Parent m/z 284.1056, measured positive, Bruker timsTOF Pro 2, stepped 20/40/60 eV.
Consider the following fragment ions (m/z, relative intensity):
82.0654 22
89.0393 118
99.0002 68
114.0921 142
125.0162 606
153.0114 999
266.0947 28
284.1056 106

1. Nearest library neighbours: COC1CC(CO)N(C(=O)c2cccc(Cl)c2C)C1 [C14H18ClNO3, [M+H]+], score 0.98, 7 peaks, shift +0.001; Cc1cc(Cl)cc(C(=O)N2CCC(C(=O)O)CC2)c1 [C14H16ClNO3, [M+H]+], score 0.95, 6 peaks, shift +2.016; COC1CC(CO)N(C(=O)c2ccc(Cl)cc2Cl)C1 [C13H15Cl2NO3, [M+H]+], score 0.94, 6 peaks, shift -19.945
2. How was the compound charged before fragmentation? [M+H]+
3. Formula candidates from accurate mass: C10H19F2N3S2 (-1.8 ppm), C14H18ClNO3 (+2.8 ppm), C10H11F2N7O (-3.5 ppm), C20H13NO (-4.9 ppm), C8H16F2N5O2P (-9.3 ppm); 31 CHNOPSFCl formulas within 10 ppm
4. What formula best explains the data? C14H18ClNO3
5. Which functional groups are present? amide; alcohol; methoxy; benzene ring; pyrrolidine; aryl chloride
6. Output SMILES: COC1CC(CO)N(C(=O)c2ccc(Cl)cc2C)C1
7. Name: [(2S,4S)-1-(4-chloro-2-methylbenzoyl)-4-methoxypyrrolidin-2-yl]methanol
